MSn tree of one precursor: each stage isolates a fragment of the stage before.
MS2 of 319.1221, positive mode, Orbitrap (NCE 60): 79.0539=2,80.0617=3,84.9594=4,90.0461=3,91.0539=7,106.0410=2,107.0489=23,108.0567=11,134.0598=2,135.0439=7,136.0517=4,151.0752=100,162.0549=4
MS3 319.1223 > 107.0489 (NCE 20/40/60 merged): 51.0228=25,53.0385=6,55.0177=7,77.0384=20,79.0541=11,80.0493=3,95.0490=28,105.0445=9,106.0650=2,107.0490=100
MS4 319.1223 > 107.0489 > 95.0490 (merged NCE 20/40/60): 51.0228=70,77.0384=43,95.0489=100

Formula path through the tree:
C15H19N4O2S+ -(C8H12N4OS)-> C7H7O+ -(C)-> C6H7O+
Question: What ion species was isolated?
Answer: [M+H]+
Question: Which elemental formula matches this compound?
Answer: C15H18N4O2S
Question: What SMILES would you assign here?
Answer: COc1ccc(Cc2nn3c(C(C)C)nnc3s2)cc1OC
